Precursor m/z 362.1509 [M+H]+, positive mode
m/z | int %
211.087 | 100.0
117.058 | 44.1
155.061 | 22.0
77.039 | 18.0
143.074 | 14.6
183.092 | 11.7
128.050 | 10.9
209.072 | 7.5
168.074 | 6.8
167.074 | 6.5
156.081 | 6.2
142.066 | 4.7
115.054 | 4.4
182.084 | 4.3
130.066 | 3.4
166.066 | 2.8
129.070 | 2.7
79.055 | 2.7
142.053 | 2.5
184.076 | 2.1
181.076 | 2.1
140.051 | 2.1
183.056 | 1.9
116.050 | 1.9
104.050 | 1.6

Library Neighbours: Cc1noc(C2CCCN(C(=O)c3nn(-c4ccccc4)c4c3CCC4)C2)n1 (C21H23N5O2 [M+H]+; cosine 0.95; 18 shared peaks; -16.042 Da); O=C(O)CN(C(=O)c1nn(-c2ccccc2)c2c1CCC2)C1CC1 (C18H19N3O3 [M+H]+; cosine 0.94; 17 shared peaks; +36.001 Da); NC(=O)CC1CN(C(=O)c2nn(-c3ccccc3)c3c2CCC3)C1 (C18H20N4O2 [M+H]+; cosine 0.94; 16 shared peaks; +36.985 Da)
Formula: C21H19N3O3
Fragments: 211.087 C13H11N2O+; 155.061 C10H7N2+; 117.058 C8H7N+
Groups: carboxylic acid, amide, benzene ring, pyrazole
Smiles: O=C(NC(C(=O)O)c1ccccc1)c1nn(-c2ccccc2)c2c1CCC2
Instrument: Bruker timsTOF Pro 2
Collision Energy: 60 eV
Ccs: 191.4
